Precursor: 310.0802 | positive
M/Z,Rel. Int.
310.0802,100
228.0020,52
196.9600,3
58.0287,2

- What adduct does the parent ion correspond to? [M+H]+
- From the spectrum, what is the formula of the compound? C15H20BrNO
- Note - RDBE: 6
- Candidate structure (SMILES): Cc1ccc(C(=O)N(C)C2CCCCC2)cc1Br
- Instrument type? Orbitrap ID-X
- Collision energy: 20% (normalized)
